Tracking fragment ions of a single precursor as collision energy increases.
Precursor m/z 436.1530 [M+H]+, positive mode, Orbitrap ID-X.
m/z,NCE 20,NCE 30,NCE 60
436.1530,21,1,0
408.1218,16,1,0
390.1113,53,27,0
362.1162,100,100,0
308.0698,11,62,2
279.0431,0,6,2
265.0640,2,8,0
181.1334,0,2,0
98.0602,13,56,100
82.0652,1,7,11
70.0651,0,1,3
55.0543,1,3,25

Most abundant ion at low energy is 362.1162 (C17H20N3O4S+); at high energy it is 98.0602 (C5H8NO+).
Formula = C20H25N3O6S
Name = ETHYL 1-{[3-(PYRROLIDINE-1-CARBONYL)-1,2-BENZOXAZOL-5-YL]SULFONYL}PIPERIDINE-4-CARBOXYLATE
Smiles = CCOC(=O)C1CCN(S(=O)(=O)c2ccc3onc(C(=O)N4CCCC4)c3c2)CC1
